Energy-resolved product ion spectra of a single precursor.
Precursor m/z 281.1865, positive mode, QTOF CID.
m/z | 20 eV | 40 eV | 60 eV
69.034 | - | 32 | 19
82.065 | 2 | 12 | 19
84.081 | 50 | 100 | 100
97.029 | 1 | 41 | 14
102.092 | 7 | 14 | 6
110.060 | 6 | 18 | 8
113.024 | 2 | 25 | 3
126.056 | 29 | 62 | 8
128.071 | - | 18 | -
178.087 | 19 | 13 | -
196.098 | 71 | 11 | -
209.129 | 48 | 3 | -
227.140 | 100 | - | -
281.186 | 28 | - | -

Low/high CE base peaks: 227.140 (C11H19N2O3+) / 84.081 (C5H10N+).
Identify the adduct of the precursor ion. [M+H]+
Q: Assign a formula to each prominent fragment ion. 227.140 C11H19N2O3+, 209.129 C11H17N2O2+, 196.098 C10H14NO3+, 178.087 C10H12NO2+, 128.071 C6H10NO2+, 126.056 C6H8NO2+, 110.060 C6H8NO+, 102.092 C5H12NO+
Formula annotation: C15H24N2O3
Structural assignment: C(OC1CCCN(C(=O)C2(C(=O)NC)CC2)C1)C1CC1
Library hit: 1-[3-(cyclopropylmethoxy)piperidine-1-carbonyl]-N-methylcyclopropane-1-carboxamide
